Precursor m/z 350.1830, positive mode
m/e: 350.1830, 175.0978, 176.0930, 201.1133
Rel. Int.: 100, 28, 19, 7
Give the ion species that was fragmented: [M+H]+
Composition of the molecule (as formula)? C17H19N9
Key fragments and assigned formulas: 201.1133 C11H13N4+; 176.0930 C8H10N5+; 175.0978 C9H11N4+
Predicted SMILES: Cc1cc2c(N3CCN(c4ncnc5c4ncn5C)CC3)nccn2n1
Instrument: Orbitrap ID-X
Collision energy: NCE 20
